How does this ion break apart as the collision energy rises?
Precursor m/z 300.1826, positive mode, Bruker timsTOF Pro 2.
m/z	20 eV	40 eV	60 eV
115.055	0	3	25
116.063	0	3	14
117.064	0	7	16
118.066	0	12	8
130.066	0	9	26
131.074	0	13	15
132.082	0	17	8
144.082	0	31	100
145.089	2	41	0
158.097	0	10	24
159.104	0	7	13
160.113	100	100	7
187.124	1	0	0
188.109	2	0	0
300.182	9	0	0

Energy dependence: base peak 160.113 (C11H14N+) at low CE -> 144.082 (C10H10N+) at high CE.
adduct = [M+H]+
formula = C16H21N5O
smiles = C1CC1(C(=O)NC(C)c1nc[nH]n1)c1ccc(N(C)C)cc1
name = 1-[4-(dimethylamino)phenyl]-N-[1-(1H-1,2,4-triazol-3-yl)ethyl]cyclopropane-1-carboxamide
